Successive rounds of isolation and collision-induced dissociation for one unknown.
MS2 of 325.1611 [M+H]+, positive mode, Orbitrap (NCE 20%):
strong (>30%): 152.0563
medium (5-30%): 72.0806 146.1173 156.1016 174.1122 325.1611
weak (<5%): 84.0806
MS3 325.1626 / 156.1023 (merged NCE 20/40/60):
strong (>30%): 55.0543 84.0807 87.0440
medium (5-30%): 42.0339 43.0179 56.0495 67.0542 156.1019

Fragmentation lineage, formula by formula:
C13H21N6O4+, minus C5H7N5O2 gives C8H14NO2+
FORMULA: C13H20N6O4
SMILES: CC(C)C(N)C(=O)OCCOCn1cnc2c(=O)nc(N)[nH]c21
NAME: Valacyclovir
